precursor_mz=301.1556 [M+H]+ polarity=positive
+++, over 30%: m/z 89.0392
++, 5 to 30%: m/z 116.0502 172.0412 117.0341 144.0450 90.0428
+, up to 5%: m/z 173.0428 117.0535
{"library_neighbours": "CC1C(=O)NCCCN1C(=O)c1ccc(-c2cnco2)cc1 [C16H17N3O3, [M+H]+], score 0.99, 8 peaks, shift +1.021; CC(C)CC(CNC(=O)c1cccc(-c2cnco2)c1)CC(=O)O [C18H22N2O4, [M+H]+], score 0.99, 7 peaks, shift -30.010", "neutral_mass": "300.1474", "formula": "C17H20N2O3", "smiles": "C1CN(C(=O)c2ccc(-c3cnco3)cc2)CCC(C)(O)C1", "instrument": "Bruker timsTOF Pro 2", "collision_energy": "60 eV", "ccs": "173.3"}
